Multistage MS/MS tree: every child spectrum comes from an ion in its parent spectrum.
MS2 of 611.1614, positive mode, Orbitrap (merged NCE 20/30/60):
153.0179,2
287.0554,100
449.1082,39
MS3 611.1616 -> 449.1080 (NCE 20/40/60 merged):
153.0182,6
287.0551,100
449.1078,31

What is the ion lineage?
C27H31O16+ -(C6H10O5)-> C21H21O11+
Note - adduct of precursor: [M+H]+
Which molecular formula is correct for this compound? C27H30O16
Report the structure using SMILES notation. O=c1cc(-c2ccc(OC3OC(CO)C(O)C(O)C3O)c(OC3OC(CO)C(O)C(O)C3O)c2)oc2cc(O)cc(O)c12
Compound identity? Luteolin 3',4'-di-O-beta-D-glucopyranoside
